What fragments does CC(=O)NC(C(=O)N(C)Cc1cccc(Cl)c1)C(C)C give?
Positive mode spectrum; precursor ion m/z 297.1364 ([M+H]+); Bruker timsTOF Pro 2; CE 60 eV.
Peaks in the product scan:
[72.081, 51] [C4H10N+]
[89.037, 63] [C7H5+]
[90.046, 68] [C7H6+]
[125.016, 999] [C7H6Cl+]
